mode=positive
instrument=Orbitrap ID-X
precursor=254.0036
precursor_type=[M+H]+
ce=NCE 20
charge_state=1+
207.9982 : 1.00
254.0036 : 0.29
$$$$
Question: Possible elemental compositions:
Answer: C11H8ClNO2S (-0.4 ppm), C9H4FN3O3S (+2.3 ppm), C6H9Cl2N5S (+3.0 ppm), C6H11ClF3NS2 (-4.1 ppm); 16 CHNOPSFCl formulas within 5 ppm
Question: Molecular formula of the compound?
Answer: C11H8ClNO2S
Question: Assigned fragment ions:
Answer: 207.9982 C10H7ClNS+
Question: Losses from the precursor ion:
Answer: CH2O2 (formic acid (or H2O + CO)) to 207.9982
Question: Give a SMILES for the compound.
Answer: c1cccc(Cl)c1-c1nc(CC(=O)O)cs1
